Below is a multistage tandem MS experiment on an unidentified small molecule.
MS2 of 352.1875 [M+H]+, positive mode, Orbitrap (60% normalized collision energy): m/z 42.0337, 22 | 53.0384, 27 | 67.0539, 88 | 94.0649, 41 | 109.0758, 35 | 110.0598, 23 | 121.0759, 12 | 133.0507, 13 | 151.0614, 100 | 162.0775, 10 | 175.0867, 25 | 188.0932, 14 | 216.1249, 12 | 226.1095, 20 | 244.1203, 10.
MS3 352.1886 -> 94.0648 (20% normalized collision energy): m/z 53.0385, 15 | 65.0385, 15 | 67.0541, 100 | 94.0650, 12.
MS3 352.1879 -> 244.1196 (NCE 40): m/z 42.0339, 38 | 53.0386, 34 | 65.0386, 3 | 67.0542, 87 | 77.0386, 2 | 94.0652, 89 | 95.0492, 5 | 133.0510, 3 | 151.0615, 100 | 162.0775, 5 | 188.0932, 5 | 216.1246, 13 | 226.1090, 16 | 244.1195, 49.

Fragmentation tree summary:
C18H22N7O+ -(C12H14N6O)-> C6H8N+
C18H22N7O+ -(C6H8N2)-> C12H14N5O+
- Elemental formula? C18H21N7O
- Translate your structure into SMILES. Cc1ccc(NC(=O)C2CCCN(c3ncnc4c3cnn4C)C2)nc1
